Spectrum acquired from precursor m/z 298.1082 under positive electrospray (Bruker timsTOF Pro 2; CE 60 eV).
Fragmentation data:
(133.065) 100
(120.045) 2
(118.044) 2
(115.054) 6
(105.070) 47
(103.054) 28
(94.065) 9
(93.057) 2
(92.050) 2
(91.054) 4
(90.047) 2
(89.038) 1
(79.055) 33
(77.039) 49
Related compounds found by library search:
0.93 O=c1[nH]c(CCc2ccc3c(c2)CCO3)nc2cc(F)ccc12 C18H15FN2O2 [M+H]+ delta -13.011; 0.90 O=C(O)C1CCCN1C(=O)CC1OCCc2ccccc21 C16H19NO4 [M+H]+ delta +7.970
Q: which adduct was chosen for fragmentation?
[M+H]+
Formulas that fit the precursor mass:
C17H15NO4 (+2.7 ppm), C9H16F5NO4 (+3.3 ppm), C18H16FNS (+7.3 ppm); 35 CHNOPSFCl formulas within 10 ppm
Molecular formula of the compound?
C17H15NO4
Which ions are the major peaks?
133.065 C9H9O+, 105.070 C8H9+, 103.054 C8H7+, 79.055 C6H7+, 77.039 C6H5+
SMILES:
O=C(Cc1ccc2c(c1)CCO2)Nc1ccc(C(=O)O)cc1
Putative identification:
4-[2-(2,3-dihydro-1-benzofuran-5-yl)acetamido]benzoic acid
